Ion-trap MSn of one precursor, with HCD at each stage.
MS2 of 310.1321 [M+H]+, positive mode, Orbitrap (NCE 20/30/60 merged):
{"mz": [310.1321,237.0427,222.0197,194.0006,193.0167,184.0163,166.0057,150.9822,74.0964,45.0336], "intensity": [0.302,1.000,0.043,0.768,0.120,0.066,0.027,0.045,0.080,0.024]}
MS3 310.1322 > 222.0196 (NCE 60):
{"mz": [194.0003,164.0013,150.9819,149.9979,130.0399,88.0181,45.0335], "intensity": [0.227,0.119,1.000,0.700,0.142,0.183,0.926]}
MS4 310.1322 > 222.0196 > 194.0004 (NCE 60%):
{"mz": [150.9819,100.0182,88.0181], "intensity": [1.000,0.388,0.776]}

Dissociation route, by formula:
C15H21ClN3O2+ -(C5H14N)-> C10H7ClN2O2+ -(CH2N)-> C9H5ClNO2+
FORMULA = C15H20ClN3O2
SMILES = c1(OC)cc(Cl)c(C#N)cc1C(=O)NCCN(CC)CC
